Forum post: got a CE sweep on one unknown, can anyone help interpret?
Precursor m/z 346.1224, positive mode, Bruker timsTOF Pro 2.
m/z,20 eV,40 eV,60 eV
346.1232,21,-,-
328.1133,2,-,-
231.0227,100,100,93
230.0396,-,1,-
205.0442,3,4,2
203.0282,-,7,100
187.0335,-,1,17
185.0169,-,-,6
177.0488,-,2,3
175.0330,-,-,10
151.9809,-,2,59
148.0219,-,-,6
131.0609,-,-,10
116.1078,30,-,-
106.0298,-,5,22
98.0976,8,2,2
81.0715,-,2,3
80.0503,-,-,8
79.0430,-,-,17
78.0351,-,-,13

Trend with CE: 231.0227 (C11H7N2O2S+) dominant early, 203.0282 (C10H7N2OS+) dominant late.
Adduct: [M+H]+. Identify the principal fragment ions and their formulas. 231.0227 C11H7N2O2S+, 203.0282 C10H7N2OS+, 187.0335 C10H7N2S+, 175.0330 C9H7N2S+, 151.9809 C6H2NO2S+, 116.1078 C6H14NO+, 106.0298 C6H4NO+, 79.0430 C5H5N+. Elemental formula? C17H19N3O3S. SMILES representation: O=C(Nc1ccsc1C(=O)NC1CCCCC1O)c1ccncc1.
